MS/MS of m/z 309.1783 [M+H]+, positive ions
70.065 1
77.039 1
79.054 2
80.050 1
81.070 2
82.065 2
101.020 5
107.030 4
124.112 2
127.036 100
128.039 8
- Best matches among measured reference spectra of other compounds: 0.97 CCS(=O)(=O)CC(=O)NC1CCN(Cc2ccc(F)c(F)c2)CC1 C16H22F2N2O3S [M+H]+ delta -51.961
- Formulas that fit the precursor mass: C17H22F2N2O (+3.3 ppm), C11H25ClN6O2 (-5.6 ppm), C20H21FN2 (+7.0 ppm), C16H30ClFS (-9.9 ppm); 22 CHNOPSFCl formulas within 10 ppm
- Formula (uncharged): C17H22F2N2O
- Unsaturation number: 7
- Please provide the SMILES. CN(Cc1ccc(F)cc1F)C(=O)C1CCCNC1C1CC1
- Which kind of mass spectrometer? Bruker timsTOF Pro 2
- Energy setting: 60 eV
- CCS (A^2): 170.2
